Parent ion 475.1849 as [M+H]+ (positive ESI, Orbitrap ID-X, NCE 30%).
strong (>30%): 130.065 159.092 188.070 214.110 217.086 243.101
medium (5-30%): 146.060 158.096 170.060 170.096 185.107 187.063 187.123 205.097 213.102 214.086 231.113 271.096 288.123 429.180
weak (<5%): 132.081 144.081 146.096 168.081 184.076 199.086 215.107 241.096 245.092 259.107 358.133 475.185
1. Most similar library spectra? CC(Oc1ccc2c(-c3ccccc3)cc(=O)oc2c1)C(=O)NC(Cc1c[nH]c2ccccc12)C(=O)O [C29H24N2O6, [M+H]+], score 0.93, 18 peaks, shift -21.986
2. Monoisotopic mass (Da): 474.1791
3. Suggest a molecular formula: C27H26N2O6
4. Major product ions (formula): 243.101 C15H15O3+, 231.113 C13H15N2O2+, 217.086 C13H13O3+, 214.110 C13H14N2O+, 188.070 C11H10NO2+, 185.107 C12H13N2+, 159.092 C10H11N2+, 130.065 C9H8N+
5. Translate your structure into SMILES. Cc1cc(OC(C)C(=O)NC(Cc2c[nH]c3ccccc23)C(=O)O)c2c3c(c(=O)oc2c1)CCC3
6. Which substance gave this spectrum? EiM07-17202
